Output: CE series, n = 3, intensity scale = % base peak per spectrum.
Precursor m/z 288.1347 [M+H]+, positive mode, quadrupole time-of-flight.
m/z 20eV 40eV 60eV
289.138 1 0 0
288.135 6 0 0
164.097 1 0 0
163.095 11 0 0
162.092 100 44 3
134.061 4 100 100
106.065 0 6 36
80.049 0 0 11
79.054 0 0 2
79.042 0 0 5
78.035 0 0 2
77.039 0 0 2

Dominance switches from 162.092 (C10H12NO+) to 134.061 (C8H8NO+) across the collision energy range.
1. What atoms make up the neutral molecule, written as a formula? C15H17N3O3
2. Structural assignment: Cc1cc(C(=O)NC2CCCOC2c2ccncc2)no1
3. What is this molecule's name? 5-methyl-N-[(2R,3S)-2-(pyridin-4-yl)oxan-3-yl]-1,2-oxazole-3-carboxamide
